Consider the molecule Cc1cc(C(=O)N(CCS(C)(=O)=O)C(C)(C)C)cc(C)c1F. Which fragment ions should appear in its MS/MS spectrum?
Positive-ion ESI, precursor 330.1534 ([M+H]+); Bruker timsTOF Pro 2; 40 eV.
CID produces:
• peak_mz=151.059 | rel_int=36
• peak_mz=151.055 | rel_int=100
• peak_mz=123.063 | rel_int=8
• peak_mz=123.060 | rel_int=14
• peak_mz=107.017 | rel_int=3
• peak_mz=103.053 | rel_int=3
• peak_mz=78.985 | rel_int=2
Ion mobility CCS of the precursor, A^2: 172.8
